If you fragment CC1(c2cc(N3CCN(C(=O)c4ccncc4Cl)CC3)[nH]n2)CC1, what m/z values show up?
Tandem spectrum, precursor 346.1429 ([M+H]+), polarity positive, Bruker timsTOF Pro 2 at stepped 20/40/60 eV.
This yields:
|Mass|Relative|
|---|---|
|76.020|2|
|84.985|9|
|111.996|20|
|139.990|30|
|150.103|8|
|164.118|20|
|183.032|3|
|191.130|4|
|205.145|4|
|209.048|5|
|267.124|4|
|303.100|3|
|346.144|100|
CCS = 185.3
